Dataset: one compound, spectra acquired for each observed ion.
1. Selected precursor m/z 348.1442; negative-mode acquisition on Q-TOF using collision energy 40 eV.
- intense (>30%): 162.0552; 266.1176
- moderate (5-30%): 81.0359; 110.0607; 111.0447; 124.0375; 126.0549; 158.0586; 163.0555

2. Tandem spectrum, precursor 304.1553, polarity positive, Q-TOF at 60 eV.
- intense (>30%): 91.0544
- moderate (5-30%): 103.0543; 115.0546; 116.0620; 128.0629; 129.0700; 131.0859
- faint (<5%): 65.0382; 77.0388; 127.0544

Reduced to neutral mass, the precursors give 303.1460 from 348.1442 as [M+HCOO]-; 303.1480 from 304.1553 as [M+H]+.
Q: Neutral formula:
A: C17H21NO4
Q: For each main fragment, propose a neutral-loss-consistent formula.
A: from the [M+HCOO]- precursor, 266.1176 C17H16NO2-, 162.0552 C9H8NO2-, 158.0586 C7H10O4-, 111.0447 C6H7O2-, 81.0359 C5H5O-
Q: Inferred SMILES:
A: O=C(NC1CC(c2ccccc2)C1)C1=CC(O)C(O)C(O)C1
Q: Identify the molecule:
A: (3R,4S,5R)-3,4,5-trihydroxy-N-[(1r,3r)-3-phenylcyclobutyl]cyclohex-1-ene-1-carboxamide
